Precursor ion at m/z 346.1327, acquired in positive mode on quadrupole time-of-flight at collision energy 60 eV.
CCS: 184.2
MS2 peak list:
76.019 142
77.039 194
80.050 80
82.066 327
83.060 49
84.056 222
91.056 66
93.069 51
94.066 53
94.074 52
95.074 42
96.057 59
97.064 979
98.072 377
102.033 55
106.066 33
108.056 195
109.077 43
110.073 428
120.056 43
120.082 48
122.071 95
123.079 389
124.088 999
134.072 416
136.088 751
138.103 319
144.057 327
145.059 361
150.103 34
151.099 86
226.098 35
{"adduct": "[M+H]+", "formula": "C16H19N5O2S", "smiles": "Cn1cnnc1CC1CCN(S(=O)(=O)c2cccc(C#N)c2)CC1"}
